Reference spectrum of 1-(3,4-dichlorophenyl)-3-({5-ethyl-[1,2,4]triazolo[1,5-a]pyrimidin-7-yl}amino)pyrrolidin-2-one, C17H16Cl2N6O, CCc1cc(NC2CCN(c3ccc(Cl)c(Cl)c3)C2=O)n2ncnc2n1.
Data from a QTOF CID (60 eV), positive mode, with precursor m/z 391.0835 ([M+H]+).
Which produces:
+++ (30-100%)	190.110 / 173.989 [C7H6Cl2N+] / 171.973 [C7H4Cl2N+] / 164.027 [C9H7ClN+] / 123.068
++ (5-30%)	165.035 / 163.099 / 144.962 [C6H3Cl2+]
